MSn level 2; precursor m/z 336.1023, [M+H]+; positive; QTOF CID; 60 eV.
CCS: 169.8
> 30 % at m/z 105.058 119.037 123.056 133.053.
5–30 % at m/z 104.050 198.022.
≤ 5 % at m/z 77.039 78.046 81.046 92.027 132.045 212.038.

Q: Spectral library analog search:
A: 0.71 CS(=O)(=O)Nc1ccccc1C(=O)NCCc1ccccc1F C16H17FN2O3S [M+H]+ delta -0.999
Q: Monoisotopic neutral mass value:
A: 335.0940
Q: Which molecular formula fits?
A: C15H17N3O4S
Q: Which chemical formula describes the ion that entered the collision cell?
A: C15H18N3O4S+
Q: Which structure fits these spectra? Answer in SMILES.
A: Cc1cc(C(=O)N2CCOc3ccc(S(C)(=O)=O)cc32)n(C)n1
